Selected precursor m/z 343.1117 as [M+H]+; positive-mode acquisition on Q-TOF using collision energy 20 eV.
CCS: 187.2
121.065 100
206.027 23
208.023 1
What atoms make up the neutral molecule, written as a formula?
C18H18N2O3S
Deduced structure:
COc1ccc(CNC(=O)c2ccc3c(c2)NC(=O)C(C)S3)cc1
